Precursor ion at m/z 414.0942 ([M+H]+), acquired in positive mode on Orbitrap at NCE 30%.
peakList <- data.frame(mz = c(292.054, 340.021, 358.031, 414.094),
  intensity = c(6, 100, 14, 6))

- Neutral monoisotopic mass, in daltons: 413.0868
- Suggest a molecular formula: C20H19N3O3S2
- What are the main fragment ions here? 358.031 C16H12N3O3S2+, 340.021 C16H10N3O2S2+, 292.054 C16H10N3OS+
- Please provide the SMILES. CC(C)(C)S(=O)(=O)c1cc2c(Nc3ccc4scnc4c3)ccnc2cc1O
